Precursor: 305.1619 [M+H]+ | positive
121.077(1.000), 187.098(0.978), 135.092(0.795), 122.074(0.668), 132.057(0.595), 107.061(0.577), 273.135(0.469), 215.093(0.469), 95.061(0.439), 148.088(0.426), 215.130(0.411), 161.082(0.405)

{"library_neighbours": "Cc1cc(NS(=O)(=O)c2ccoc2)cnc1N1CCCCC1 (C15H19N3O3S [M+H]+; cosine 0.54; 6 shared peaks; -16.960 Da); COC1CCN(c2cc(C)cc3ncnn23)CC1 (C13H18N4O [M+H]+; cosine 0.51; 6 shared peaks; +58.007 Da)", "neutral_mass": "304.1535", "formula": "C15H20N4O3", "precursor_ion": "C15H21N4O3+", "fragments": "187.098 C10H11N4+; 135.092 C8H11N2+; 121.077 C7H9N2+", "smiles": "COCc1nocc1C(=O)N1CCC(c2c[nH]nc2C)CC1", "name": "1-[3-(methoxymethyl)-1,2-oxazole-4-carbonyl]-4-(3-methyl-1H-pyrazol-4-yl)piperidine", "instrument": "Bruker timsTOF Pro 2", "collision_energy": "40 eV", "ccs": "173.6"}
